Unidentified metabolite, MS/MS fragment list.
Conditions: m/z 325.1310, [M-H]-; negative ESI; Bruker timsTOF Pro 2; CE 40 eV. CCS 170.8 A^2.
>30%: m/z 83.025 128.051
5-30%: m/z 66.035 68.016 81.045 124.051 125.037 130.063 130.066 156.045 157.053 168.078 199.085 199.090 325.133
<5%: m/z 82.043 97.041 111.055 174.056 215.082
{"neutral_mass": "326.1379", "fragments": "168.078 C7H10N3O2-, 128.051 C9H6N-, 83.025 C3H3N2O-", "formula": "C17H18N4O3", "groups": "amide, benzene ring, indole, morpholine", "smiles": "[nH]1cc(CC(=O)N2CCOC(c3nnc(C)o3)C2)c2ccccc12"}
